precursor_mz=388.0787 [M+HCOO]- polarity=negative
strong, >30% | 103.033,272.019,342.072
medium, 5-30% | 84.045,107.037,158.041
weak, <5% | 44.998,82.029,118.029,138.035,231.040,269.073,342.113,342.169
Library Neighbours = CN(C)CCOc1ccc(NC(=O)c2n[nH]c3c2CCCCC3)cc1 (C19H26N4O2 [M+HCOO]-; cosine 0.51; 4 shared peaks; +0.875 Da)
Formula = C14H15F2N3O3S
Fragments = 342.072 C14H14F2N3O3S-; 103.033 C3H7N2S-; 84.045 C4H6NO-
Neutral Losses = CH2O2 (formic acid from the adduct) to 342.072
Groups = amide, lactam, thioether, benzene ring
Smiles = CN=C1SC(CC(=O)Nc2ccc(OC(F)F)cc2)C(=O)N1C
Instrument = Orbitrap ID-X
Collision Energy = NCE 15/20/60 merged
